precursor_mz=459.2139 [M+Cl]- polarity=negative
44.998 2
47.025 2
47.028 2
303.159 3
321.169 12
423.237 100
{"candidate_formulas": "C22H39F3S2 (-0.1 ppm), C17H37N4O6P (-1.4 ppm), C19H38ClFN4OS (+1.4 ppm), C23H36O7 (-3.8 ppm), C19H41ClN4S2 (-3.8 ppm); 33 CHNOPSFCl formulas within 5 ppm", "formula": "C23H36O7", "precursor_ion": "C23H36ClO7-", "neutral_losses": "ClH (hydrogen chloride) to 423.237", "smiles": "CCC(C)C(=O)OC1CC(O)C=C2C=CC(C)C(CCC(O)CC(O)CC(=O)O)C21", "name": "pravastatin", "instrument": "Orbitrap ID-X", "collision_energy": "15% (normalized)"}
